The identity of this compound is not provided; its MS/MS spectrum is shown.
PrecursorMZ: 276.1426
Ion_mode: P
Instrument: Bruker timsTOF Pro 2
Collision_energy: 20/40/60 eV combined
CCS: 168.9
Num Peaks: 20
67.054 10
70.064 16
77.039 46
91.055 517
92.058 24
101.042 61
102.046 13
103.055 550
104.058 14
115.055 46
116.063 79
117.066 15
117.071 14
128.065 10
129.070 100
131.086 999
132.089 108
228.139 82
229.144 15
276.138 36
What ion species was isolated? [M+H-H2O]+. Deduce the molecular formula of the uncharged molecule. C16H23NO2S. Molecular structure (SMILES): CSCC(C)(O)CNC(=O)C1(c2ccccc2)CCC1.
